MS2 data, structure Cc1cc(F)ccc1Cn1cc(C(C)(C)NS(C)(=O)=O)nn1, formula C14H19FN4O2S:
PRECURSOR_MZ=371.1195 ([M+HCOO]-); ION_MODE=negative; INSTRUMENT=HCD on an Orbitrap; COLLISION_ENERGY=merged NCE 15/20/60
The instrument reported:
peak_mz;Int.
44.9978;18
93.9965;20
108.0566;5
109.0454;5
134.0279;4
190.0787;11
203.0608;10
325.1137;100
